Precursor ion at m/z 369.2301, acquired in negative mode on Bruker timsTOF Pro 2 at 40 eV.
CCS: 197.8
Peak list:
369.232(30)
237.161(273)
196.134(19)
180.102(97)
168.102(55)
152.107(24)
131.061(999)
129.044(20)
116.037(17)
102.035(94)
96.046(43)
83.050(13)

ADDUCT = [M-H]-
FORMULA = C21H30N4O2
SMILES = CCC(CC)N1CC(C(=O)NC(C)(C)c2nc3ccccc3n2C)CC1=O
